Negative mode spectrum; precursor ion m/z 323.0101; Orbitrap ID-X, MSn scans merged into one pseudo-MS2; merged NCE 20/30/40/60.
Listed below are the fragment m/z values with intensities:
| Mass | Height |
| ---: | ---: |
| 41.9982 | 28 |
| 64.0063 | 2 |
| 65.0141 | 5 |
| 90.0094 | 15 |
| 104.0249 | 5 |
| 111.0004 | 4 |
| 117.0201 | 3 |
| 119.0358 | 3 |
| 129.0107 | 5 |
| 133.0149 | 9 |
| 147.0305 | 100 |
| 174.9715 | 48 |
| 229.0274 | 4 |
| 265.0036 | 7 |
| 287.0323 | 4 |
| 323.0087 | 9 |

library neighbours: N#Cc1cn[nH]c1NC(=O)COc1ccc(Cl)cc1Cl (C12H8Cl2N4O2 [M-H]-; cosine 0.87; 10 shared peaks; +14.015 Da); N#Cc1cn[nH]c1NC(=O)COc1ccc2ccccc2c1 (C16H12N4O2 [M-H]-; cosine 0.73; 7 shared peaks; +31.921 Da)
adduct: [M-H]-
candidate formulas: C9H8ClF3N6S (+0.6 ppm), C13H10Cl2N4O2 (-2.2 ppm), C8H12ClF3N2O4S (+4.7 ppm), C9H10F6N2S2 (-4.9 ppm); 57 CHNOPSFCl formulas within 5 ppm
formula: C13H10Cl2N4O2
precursor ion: C13H9Cl2N4O2-
name: N-(4-cyano-1H-pyrazol-5-yl)-2-(2,4-dichloro-6-methylphenoxy)acetamide
smiles: Cc1cc(Cl)cc(Cl)c1OCC(=O)Nc1[nH]ncc1C#N
